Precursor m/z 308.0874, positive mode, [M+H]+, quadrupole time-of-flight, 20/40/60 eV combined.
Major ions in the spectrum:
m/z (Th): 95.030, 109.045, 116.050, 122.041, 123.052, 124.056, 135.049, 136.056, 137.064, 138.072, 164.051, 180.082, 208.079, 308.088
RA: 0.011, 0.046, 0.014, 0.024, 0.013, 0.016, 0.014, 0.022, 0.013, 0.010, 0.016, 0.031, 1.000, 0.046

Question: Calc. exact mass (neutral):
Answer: 307.0791
Question: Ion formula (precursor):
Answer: C14H15FN3O2S+
Question: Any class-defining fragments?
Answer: 109.045 = fluorobenzyl
Question: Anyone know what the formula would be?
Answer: C14H14FN3O2S
Question: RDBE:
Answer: 9
Question: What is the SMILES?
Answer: c1c(C(=O)Nc2nccs2)ccc(N2CCOCC2)c1F
